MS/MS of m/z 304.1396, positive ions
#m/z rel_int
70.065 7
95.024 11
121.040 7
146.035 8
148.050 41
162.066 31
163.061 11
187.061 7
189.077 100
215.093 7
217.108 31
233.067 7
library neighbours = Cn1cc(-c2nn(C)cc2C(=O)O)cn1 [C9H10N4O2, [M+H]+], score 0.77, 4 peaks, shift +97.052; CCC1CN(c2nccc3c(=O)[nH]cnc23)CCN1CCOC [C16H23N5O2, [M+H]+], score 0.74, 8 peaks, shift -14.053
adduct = [M+H]+
formula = C14H17N5O3
groups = carboxylic acid, secondary amine, pyridine, piperazine, pyrimidine
smiles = n1c(N2CCNCC2)ncc2c(=O)c(C(=O)O)cn(CC)c12
name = pipemidic acid
instrument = Orbitrap ID-X
collision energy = NCE 60
